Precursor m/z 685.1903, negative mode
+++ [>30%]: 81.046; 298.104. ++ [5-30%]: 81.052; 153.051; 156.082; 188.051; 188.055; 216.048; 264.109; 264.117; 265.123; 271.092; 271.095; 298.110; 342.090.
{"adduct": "[2M-H]-", "formula": "C17H17N3O3S", "precursor_ion": "C34H33N6O6S2-", "smiles": "C=CCN(C(=O)c1ccc(C(=O)O)cn1)c1nc2c(s1)CCCC2", "instrument": "Bruker timsTOF Pro 2", "collision_energy": "60 eV", "ccs": "266.1"}
